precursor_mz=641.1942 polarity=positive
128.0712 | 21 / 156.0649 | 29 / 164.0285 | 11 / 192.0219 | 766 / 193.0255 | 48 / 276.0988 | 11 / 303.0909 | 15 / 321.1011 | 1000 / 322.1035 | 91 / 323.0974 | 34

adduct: [2M+H]+
formula: C16H17ClN2O3
fragments: 192.0219 C10H7ClNO+
smiles: Cn1c(C(=O)N2CCC(C)(C(=O)O)C2)c(Cl)c2ccccc21
name: 1-(3-chloro-1-methyl-1H-indole-2-carbonyl)-3-methylpyrrolidine-3-carboxylic acid
instrument: Bruker timsTOF Pro 2
collision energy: 40 eV
ccs: 240.2
